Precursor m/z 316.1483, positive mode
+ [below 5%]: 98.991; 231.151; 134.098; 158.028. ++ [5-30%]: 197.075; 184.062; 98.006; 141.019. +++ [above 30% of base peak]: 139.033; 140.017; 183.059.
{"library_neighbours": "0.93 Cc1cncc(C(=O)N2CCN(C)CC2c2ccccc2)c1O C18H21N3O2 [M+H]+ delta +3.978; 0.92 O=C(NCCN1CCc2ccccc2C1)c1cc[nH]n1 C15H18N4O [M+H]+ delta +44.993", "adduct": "[M+H]+", "formula": "C17H21N3OS", "precursor_ion": "C17H22N3OS+", "fragments": "183.059 C8H11N2OS+; 140.017 C6H6NOS+; 139.033 C6H7N2S+", "smiles": "Cc1nc(C(=O)N2CCN(C)CC2c2ccccc2)c(C)s1", "instrument": "Bruker timsTOF Pro 2", "collision_energy": "40 eV", "ccs": "177.5"}
